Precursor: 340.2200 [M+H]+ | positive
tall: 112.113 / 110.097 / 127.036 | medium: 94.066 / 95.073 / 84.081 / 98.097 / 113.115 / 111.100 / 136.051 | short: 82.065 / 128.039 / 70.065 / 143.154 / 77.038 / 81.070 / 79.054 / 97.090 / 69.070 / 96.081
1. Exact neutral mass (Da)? 339.2122
2. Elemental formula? C18H27F2N3O
3. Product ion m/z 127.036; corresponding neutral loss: C11H23N3O
4. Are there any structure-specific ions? 84.081 = tetrahydropyridinium (piperidine type), 77.038 = phenyl
5. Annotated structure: c1cc(C(C)CNC(=O)N(C)CC2CCCN(C)C2)cc(F)c1F
6. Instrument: Bruker timsTOF Pro 2
7. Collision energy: 60 eV
8. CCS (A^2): 170.1
